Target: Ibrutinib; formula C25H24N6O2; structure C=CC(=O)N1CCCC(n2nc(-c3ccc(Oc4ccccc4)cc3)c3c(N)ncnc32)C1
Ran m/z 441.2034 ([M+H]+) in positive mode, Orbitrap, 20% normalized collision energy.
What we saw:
strong (>30%): 138.091 441.203
medium (5-30%): 84.080 304.120
weak (<5%): 96.080
